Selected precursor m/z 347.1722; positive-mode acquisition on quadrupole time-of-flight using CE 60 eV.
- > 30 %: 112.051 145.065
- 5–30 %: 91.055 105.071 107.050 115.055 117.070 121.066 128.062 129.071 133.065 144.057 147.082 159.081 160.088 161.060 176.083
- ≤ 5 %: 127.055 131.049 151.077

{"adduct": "[M+H]+", "precursor_ion": "C17H23N4O4+", "fragments": "145.065 C10H9O+, 117.070 C9H9+, 112.051 C4H6N3O+", "formula": "C17H22N4O4", "rdbe": "9", "smiles": "COc1ccc(C2CCCN2C(=O)Cn2cnn(C)c2=O)cc1OC"}
